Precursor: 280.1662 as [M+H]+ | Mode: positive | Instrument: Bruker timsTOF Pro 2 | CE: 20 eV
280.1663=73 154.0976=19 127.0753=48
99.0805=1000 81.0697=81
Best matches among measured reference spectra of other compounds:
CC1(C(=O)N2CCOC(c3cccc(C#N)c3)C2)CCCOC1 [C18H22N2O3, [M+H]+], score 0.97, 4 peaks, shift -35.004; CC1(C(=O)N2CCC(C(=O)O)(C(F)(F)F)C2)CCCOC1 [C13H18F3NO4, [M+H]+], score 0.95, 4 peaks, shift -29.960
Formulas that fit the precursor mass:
C14H21N3O3 (+2.3 ppm), C9H22ClN7O (+5.3 ppm), C11H25N3O3S (-9.8 ppm); 11 CHNOPSFCl formulas within 10 ppm
What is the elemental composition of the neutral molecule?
C14H21N3O3
Main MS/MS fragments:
127.0753 C7H11O2+; 99.0805 C6H11O+; 81.0697 C6H9+
Moieties:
amide
Molecular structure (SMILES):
CN(Cc1noc(C2CC2)n1)C(=O)C1(C)CCOCC1
